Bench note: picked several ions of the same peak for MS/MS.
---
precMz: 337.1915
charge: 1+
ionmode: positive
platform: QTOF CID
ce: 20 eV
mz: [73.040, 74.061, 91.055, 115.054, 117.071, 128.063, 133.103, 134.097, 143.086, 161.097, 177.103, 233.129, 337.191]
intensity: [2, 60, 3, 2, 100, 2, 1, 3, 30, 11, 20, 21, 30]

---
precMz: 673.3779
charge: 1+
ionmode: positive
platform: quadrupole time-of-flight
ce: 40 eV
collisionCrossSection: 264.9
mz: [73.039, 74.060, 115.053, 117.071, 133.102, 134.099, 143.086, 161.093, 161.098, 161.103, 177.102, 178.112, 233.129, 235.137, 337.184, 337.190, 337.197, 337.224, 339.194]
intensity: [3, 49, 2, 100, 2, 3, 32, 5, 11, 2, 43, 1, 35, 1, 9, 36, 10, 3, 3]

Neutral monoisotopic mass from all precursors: 336.1842 from 337.1915 as [M+H]+; 336.1853 from 673.3779 as [2M+H]+.
Formula	C21H24N2O2
Fragments	from the [M+H]+ precursor, 233.129 C13H17N2O2+; 177.103 C10H13N2O+; 143.086 C11H11+; 117.071 C9H9+; 74.061 C3H8NO+
Smiles	O=C(NCC1Cc2ccccc21)NC1CCOC(c2ccccc2)C1
